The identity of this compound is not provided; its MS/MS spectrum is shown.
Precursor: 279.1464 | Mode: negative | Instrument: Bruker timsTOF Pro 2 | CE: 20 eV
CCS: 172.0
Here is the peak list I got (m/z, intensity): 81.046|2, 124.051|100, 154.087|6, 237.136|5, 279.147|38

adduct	[M-H]-
neutral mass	280.1535
fragments	237.136 C11H17N4O2-; 154.087 C8H12NO2-; 124.051 C5H6N3O-
neutral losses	C2H2O (ketene) to 237.136
formula	C13H20N4O3
smiles	CC(=O)NC(CC(C)C)C(=O)Nc1cc(C)[nH]c(=O)n1
